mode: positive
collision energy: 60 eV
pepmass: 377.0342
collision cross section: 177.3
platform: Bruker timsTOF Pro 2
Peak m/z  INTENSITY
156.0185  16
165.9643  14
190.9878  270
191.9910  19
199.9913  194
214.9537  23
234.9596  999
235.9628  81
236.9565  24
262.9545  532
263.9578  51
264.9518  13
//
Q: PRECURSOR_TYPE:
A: [M+H]+
Q: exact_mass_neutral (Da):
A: 376.0260
Q: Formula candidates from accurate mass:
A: C15H12ClF3N2O2S (+2.4 ppm), C21H4F4N2O (+2.5 ppm), C20H15Cl2FS (+3.6 ppm), C14H8N4O9 (-5.9 ppm); 197 CHNOPSFCl formulas within 10 ppm
Q: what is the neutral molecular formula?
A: C15H12ClF3N2O2S
Q: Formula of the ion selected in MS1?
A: C15H13ClF3N2O2S+
Q: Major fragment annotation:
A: 262.9545 C10H3ClF3OS+, 234.9596 C9H3ClF3S+
Q: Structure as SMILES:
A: NC(=O)C1CCN(C(=O)c2sc3cc(C(F)(F)F)ccc3c2Cl)C1
Q: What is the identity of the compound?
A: 1-[3-chloro-6-(trifluoromethyl)-1-benzothiophene-2-carbonyl]pyrrolidine-3-carboxamide
